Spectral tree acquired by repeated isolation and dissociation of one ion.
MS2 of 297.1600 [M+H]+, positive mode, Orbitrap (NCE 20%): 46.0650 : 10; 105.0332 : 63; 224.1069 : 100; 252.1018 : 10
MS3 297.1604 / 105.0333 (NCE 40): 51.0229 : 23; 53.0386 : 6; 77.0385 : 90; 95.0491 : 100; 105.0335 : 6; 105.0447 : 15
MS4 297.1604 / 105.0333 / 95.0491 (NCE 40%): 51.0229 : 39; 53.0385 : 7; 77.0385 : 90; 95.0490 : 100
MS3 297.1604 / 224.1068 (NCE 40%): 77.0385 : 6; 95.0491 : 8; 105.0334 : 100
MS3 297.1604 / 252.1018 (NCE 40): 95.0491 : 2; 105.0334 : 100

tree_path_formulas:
C18H21N2O2+, minus C11H16N2O gives C7H5O+
C18H21N2O2+, minus C3H7NO gives C15H14NO+
C18H21N2O2+, minus C2H7N gives C16H14NO2+
Q: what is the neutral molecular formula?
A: C18H20N2O2
Q: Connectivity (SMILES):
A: C(=O)(NCC)C(Cc1ccccc1)NC(=O)c1ccccc1
